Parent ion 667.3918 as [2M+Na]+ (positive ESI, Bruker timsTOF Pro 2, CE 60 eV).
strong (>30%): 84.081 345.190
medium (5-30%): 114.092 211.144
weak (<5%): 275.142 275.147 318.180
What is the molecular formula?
C16H26N4O3
SMILES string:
CCCc1nc(CN2CC(OC)CC2C(=O)N2CCCC2)no1
